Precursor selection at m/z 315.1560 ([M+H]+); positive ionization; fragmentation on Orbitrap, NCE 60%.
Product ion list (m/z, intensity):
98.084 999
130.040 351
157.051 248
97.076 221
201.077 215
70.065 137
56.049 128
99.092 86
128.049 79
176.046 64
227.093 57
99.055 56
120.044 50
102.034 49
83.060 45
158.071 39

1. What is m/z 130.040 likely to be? C7H4N3+
2. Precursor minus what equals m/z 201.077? C5H10N2O
3. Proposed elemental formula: C15H18N6O2
4. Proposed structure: CNC(=O)CN1CCN(C(=O)c2nnc3ccccc3n2)CC1
